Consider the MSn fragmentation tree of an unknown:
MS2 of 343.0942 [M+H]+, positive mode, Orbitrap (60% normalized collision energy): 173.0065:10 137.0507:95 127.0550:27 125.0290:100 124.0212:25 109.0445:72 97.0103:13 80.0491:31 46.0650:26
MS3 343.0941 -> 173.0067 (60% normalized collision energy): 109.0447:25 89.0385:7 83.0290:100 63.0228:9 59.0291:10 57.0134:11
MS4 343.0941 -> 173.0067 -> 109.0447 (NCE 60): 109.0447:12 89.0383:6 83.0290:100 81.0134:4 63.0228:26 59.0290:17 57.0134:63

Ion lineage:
C15H20FN2O2S2+ -(C8H14N2S)-> C7H6FO2S+ -(O2S)-> C7H6F+
So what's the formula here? C15H19FN2O2S2. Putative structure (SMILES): Cc1cc(S(=O)(=O)NCC(c2ccsc2)N(C)C)ccc1F.
